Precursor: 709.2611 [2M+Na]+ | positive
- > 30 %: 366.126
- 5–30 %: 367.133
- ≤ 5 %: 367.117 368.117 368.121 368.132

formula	C18H21N3O2S
instrument	Bruker timsTOF Pro 2
collision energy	40 eV
ccs	262.0
